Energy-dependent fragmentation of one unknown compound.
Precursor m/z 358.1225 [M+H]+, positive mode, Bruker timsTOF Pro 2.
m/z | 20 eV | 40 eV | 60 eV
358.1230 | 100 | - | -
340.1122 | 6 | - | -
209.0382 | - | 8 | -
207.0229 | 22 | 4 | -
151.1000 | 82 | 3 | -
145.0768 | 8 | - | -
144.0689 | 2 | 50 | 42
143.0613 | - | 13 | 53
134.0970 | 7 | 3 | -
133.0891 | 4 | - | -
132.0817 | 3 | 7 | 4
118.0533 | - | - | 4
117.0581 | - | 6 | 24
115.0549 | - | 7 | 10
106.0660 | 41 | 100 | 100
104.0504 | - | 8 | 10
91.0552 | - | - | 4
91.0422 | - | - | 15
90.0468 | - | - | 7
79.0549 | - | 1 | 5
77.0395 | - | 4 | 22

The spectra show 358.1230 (C18H20N3O3S+) as the strongest signal at low energy, with 106.0660 (C7H8N+) taking its place at high energy.
FRAGMENTS: 151.1000 C9H13NO+; 144.0689 C9H8N2+; 143.0613 C9H7N2+; 117.0581 C8H7N+; 115.0549 C9H7+; 106.0660 C7H8N+; 91.0422 C6H5N+; 77.0395 C6H5+
FORMULA: C18H19N3O3S
SMILES: CC(O)CN(c1ccccc1)S(=O)(=O)c1cnn(-c2ccccc2)c1
